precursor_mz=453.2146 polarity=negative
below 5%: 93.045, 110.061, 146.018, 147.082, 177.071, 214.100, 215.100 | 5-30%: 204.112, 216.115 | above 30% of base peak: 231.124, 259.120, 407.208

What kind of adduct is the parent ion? [M+HCOO]-. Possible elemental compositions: C16H33F4N2O3P (-0.2 ppm), C23H28N4O3 (+0.6 ppm), C20H35ClF2N2S (-3.3 ppm); 78 CHNOPSFCl formulas within 10 ppm. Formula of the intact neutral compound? C23H28N4O3. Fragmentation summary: 407.208 C23H27N4O3-; 259.120 C13H15N4O2-; 216.115 C12H14N3O-. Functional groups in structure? amide, methoxy, benzene ring, pyridine, piperidine. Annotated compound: 1-(3-{[(6-methoxy-2,3-dihydro-1H-inden-1-yl)formamido]methyl}pyridin-2-yl)piperidine-4-carboxamide. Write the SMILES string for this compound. COc1ccc2c(c1)C(C(=O)NCc1cccnc1N1CCC(C(N)=O)CC1)CC2. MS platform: Bruker timsTOF Pro 2. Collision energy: 40 eV. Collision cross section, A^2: 206.7.
